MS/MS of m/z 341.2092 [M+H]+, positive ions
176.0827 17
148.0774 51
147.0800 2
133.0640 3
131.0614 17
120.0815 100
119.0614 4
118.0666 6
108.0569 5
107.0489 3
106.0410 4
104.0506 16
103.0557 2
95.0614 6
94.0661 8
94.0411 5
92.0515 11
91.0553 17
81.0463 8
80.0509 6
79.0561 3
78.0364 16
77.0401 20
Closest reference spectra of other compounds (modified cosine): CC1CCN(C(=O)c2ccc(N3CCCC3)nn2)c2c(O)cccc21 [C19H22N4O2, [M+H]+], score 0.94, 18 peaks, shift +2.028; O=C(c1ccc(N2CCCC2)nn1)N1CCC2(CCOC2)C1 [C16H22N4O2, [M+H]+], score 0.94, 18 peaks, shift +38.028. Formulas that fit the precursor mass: C18H24N6O (+2.2 ppm), C14H32N2O5S (-3.7 ppm), C15H34ClN2O2P (-8.0 ppm); 33 CHNOPSFCl formulas within 10 ppm. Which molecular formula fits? C18H24N6O. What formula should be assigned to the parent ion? C18H25N6O+. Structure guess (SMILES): C(=O)(c1ccc(N2CCCC2)nn1)N1CCCC(c2cc(C)[nH]n2)C1. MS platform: Bruker timsTOF Pro 2. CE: 60 eV. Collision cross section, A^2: 185.0.
